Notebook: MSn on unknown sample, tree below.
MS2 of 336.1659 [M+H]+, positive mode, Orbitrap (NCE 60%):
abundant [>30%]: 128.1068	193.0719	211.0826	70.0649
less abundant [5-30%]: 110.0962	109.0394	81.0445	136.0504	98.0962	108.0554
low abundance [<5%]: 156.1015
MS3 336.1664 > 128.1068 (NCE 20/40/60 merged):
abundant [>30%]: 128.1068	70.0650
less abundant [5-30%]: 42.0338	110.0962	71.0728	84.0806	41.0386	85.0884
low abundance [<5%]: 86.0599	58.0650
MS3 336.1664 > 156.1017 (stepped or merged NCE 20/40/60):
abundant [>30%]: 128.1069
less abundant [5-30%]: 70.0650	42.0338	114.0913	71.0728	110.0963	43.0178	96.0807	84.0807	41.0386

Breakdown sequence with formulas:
C15H22N5O4+ -(C8H8N4O3)-> C7H14NO+
C15H22N5O4+ -(C7H8N4O2)-> C8H14NO2+
formula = C15H21N5O4
smiles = CC1CN(C(=O)Cn2cnc3c2c(=O)n(C)c(=O)n3C)CC(C)O1
